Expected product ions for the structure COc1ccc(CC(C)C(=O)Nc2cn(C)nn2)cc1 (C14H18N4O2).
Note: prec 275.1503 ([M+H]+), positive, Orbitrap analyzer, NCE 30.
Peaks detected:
71.0601	3
99.0663	24
121.0646	100
149.0960	11
188.1072	6
214.1107	3
229.1340	3
275.1512	3
